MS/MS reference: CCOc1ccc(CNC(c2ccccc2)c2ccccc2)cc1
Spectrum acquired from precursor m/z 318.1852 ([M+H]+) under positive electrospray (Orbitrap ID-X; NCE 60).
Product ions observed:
167.0851: 1.00 <C13H11+> | 107.0486: 0.92 <C7H7O+> | 165.0695: 0.40 <C13H9+> | 152.0615: 0.38 | 166.0772: 0.14 <C13H10+> | 135.0799: 0.06 <C9H11O+>
